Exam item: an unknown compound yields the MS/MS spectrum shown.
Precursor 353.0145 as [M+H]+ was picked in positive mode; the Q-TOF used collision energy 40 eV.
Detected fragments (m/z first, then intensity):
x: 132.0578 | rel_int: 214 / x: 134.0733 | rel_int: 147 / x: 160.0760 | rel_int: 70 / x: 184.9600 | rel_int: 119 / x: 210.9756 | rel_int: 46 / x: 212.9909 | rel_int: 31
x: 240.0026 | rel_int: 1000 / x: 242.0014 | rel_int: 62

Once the [M+H]+ adduct is accounted for, M = 353.0145 - 1.0073 = 352.0072 Da.
Allowing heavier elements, C14H13BrN2O4 fits at +3.8 ppm (RDBE 9).
Fragment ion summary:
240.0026 C10H11BrNO+, loss of C4H3NO3
184.9600 C7H6BrO+, loss of C7H8N2O3
160.0760 C10H10NO+, loss of C4H4BrNO3
134.0733 C9H10O+, loss of C5H4BrN2O3
132.0578 C9H8O+, loss of C5H6BrN2O3
Bond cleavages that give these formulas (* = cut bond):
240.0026 *CN1CCOc2ccc(Br)cc2C1
160.0760 *CN1CCOc2ccc(*)cc2C1
Final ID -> OC(=O)c1coc(CN2CCOc3ccc(Br)cc3C2)n1 | C14H13BrN2O4
Isomeric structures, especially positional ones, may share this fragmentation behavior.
